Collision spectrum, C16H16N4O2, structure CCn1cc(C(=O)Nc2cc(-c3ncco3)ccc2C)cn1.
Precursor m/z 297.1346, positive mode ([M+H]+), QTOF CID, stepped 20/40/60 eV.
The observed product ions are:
(95.0242,53) "C4H3N2O+"
(97.0764,4) "C5H9N2+"
(123.0558,53) "C6H7N2O+"
(201.0660,3) "C11H9N2O2+"
(297.1353,100) "C16H17N4O2+"
CCS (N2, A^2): 175.7
